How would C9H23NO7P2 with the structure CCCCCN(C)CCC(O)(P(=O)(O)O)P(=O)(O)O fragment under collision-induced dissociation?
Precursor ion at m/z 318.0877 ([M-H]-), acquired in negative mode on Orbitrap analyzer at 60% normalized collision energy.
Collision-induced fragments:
mz=62.9636 h=100 id=O2P-
mz=78.9585 h=16 id=O3P-
mz=80.9741 h=12 id=H2O3P-
mz=134.9846 h=24
mz=168.9453 h=12 id=C2H3O5P2-
